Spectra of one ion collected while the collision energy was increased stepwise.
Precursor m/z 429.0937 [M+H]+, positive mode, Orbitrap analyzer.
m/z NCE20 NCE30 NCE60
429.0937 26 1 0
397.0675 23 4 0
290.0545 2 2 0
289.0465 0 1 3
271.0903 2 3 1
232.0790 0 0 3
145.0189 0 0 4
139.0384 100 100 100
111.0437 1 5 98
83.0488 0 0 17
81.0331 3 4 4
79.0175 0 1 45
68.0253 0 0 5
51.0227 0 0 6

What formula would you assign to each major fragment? 397.0675 C20H17N2O3S2+, 139.0384 C7H7O3+, 111.0437 C6H7O2+, 83.0488 C5H7O+, 79.0175 C5H3O+. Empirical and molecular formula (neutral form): C21H20N2O4S2. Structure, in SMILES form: COC(=O)c1ccc(CSc2nc3c(c(=O)n2-c2cc(C)cc(C)c2)SCC3)o1.
